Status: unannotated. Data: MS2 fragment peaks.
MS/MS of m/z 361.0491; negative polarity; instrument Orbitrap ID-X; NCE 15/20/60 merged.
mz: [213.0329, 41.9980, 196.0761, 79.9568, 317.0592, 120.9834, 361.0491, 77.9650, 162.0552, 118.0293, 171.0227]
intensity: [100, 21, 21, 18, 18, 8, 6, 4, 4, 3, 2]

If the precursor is [M-H]-, then M = 361.0491 + 1.0073 = 362.0564 Da.
Formula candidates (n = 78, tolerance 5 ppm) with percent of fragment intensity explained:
C11H15ClN6O4S -0.1 ppm, 100%
C10H15N6O5PS +0.4 ppm, 100%
C16H14N2O6S -2.4 ppm, 100%
Rather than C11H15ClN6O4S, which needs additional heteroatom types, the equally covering C16H14N2O6S is selected (-2.4 ppm, RDBE 11).
Fragment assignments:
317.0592 C15H13N2O4S-, loss of carbon dioxide (CO2)
213.0329 C8H9N2O3S-, loss of C8H4O3
196.0761 C13H10NO-, loss of C3H3NO5S
120.9834 C2H3NO3S-, loss of C14H10NO3
79.9568 O3S-, loss of C16H13N2O3
77.9650 NO2S-, loss of C16H13NO4
41.9980 CNO-, loss of C15H13NO5S; cyanate
Assigned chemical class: Anilides
The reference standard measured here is Phthalylsulfacetamide, C16H14N2O6S, S(=O)(=O)(NC(C)=O)c1ccc(NC(=O)c2ccccc2C(=O)O)cc1.
